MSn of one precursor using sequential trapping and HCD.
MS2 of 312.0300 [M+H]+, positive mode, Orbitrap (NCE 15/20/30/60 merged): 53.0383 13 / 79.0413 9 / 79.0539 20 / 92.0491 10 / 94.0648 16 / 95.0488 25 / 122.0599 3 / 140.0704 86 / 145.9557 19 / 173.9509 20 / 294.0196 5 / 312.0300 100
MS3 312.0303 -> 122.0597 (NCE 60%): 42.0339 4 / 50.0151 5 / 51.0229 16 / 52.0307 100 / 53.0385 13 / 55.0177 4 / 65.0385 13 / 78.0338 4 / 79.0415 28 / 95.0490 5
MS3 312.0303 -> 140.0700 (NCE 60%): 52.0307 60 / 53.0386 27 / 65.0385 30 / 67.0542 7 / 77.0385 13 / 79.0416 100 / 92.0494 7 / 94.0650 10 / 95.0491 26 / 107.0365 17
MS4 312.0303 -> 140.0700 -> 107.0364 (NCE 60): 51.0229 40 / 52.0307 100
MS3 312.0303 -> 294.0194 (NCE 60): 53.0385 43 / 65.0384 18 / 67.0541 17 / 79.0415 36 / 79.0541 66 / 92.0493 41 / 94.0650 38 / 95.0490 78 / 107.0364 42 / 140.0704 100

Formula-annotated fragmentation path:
C13H12Cl2N3O2+ -(C6H4Cl2N2O)-> C7H8NO+
C13H12Cl2N3O2+ -(H2O)-> C13H10Cl2N3O+
1. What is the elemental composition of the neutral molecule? C13H11Cl2N3O2
2. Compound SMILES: COc1cccc(CNC(=O)c2c(Cl)cncc2Cl)n1
